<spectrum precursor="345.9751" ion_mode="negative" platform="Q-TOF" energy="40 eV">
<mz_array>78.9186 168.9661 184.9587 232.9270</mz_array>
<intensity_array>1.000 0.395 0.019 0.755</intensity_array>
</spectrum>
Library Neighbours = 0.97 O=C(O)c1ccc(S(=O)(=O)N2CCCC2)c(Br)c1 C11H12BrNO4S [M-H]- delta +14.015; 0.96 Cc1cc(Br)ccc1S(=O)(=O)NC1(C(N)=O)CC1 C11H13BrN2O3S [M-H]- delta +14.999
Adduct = [M-H]-
Neutral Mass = 346.9827
Formula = C12H14BrNO4S
Fragments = 232.9270 C7H6BrO2S-; 168.9661 C7H6Br-; 78.9186 Br-
Diagnostic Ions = 78.9186 = bromide
Smiles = Cc1ccc(Br)cc1S(=O)(=O)N1CCCC1C(=O)O
